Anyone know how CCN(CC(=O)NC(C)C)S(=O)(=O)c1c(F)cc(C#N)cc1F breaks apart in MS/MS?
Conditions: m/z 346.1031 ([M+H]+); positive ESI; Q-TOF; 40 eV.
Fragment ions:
BIG PEAKS: 154.011 201.978
MID-SIZE PEAKS: 203.975 231.005 259.035
SMALL PEAKS: 138.016 166.022
Collision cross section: 176.2
